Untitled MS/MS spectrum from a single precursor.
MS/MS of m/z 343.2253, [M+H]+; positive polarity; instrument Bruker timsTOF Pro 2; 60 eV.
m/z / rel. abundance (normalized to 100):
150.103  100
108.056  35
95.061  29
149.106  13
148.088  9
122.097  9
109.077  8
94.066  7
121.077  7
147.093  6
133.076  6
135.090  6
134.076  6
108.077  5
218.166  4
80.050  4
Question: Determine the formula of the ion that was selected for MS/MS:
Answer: C18H27N6O+
Question: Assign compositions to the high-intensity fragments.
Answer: 150.103 C8H12N3+; 148.088 C8H10N3+; 122.097 C8H12N+; 108.056 C5H6N3+; 95.061 C5H7N2+
Question: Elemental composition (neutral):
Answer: C18H26N6O
Question: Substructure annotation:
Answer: lactam, tertiary amine, piperidine, pyrazole
Question: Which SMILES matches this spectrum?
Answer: Cc1cc(C2CCCN(C3CCCN(c4cnn(C)c4)C3=O)C2)n[nH]1
